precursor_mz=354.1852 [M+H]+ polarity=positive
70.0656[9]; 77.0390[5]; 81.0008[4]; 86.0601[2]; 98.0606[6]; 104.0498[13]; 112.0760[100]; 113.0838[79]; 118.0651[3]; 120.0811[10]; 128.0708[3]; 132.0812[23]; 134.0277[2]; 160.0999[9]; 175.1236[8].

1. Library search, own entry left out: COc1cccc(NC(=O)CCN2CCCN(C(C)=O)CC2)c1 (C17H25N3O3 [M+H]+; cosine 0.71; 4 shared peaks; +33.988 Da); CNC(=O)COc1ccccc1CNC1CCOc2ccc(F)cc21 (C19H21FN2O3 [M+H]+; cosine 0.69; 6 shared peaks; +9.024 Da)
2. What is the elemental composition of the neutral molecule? C17H27N3O3S
3. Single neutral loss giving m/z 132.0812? C8H18N2O3S
4. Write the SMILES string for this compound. CC(CN1CCN(c2ccccc2)CC1)NC(=O)C(C)S(C)(=O)=O
5. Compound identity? 2-methanesulfonyl-N-[1-(4-phenylpiperazin-1-yl)propan-2-yl]propanamide
6. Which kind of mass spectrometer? Bruker timsTOF Pro 2
7. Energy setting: 60 eV
8. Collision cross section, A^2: 182.8
